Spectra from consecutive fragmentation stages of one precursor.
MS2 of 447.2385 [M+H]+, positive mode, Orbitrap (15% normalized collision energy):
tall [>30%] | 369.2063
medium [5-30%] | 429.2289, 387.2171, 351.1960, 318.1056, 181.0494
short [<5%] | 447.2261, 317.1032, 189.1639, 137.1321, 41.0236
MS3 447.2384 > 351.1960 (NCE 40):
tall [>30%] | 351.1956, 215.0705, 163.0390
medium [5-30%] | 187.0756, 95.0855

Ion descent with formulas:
C25H35O7+ -(C2H8O4)-> C23H27O3+
Formula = C25H34O7
Class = Organoheterocyclic compounds / Benzofurans
Smiles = c12c(O)cc(CO)c(C=O)c1OC1(C2)C(C)CCC2C(C)(C)C(OC(C)=O)C(O)CC21C
Reported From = Stachybotrys chartarum
